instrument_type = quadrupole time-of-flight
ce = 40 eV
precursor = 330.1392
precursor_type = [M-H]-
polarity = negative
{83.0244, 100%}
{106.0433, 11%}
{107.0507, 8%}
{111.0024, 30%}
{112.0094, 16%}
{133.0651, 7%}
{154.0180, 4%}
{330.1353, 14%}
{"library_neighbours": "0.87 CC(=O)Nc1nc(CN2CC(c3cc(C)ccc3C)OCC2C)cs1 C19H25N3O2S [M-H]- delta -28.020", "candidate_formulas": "C16H21N5OS (-0.6 ppm), C14H26N3O2PS (-5.6 ppm), C16H18FN5O2 (+6.1 ppm), C12H21N5O6 (-8.2 ppm); 41 CHNOPSFCl formulas within 10 ppm", "formula": "C16H21N5OS", "groups": "amide, tertiary amine, pyridine, pyrrolidine, thiazole", "smiles": "c1ccc(NCC2CCN(Cc3csc(NC(C)=O)n3)C2)nc1", "name": "N-{4-[(3-{[(pyridin-2-yl)amino]methyl}pyrrolidin-1-yl)methyl]-1,3-thiazol-2-yl}acetamide"}
